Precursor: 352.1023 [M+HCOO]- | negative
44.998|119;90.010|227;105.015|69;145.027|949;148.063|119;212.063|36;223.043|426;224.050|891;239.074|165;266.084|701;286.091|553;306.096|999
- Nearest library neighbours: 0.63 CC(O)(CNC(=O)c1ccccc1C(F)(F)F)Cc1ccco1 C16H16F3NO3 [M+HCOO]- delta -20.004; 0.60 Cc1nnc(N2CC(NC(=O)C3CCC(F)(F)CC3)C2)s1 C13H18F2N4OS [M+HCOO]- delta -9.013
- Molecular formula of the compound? C14H12F3N5
- Structure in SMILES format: Cn1ncc2c(NCCc3ccc(F)c(F)c3F)ncnc21
- Instrument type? Orbitrap ID-X, MSn scans merged into one pseudo-MS2
- Collision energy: stepped or merged NCE 15/20/40/60
